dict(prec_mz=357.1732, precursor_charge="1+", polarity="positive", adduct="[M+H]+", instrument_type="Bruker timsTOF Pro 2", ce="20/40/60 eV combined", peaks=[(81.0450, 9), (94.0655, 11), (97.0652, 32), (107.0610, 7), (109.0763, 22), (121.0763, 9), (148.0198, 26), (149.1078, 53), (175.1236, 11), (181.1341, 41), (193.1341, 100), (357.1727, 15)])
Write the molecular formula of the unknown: C19H21FN4O2
Does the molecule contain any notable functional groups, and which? amide, nitrile, benzene ring, pyrazole, aryl fluoride
SMILES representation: C(NC(=O)c1ccc(F)c(C#N)c1)C1CCCOC1c1cnn(CC)c1
